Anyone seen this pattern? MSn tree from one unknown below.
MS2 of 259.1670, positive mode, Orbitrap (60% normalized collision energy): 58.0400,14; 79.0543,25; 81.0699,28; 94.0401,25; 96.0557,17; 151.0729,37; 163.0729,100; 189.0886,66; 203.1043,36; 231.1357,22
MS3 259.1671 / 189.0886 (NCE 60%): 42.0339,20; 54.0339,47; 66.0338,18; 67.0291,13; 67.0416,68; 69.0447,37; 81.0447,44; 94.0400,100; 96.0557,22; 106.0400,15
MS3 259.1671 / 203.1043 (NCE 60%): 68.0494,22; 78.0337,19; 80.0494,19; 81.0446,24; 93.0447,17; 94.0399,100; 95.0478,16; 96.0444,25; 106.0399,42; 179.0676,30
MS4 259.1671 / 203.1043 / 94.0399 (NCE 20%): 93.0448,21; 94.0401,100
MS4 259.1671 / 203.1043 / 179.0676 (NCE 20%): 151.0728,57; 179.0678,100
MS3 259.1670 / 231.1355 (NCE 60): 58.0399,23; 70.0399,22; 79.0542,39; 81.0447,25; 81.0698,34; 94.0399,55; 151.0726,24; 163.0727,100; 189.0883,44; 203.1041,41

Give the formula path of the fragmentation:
C13H19N6+, minus C5H10 gives C8H9N6+
C13H19N6+, minus C4H8 gives C9H11N6+, minus C5H7N3 gives C4H4N3+
C13H19N6+, minus C2H4 gives C11H15N6+
{"adduct": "[M+H]+", "formula": "C13H18N6", "smiles": "C1C2CCC2CN1c1nnc(-c2ccn[nH]2)n1CC"}
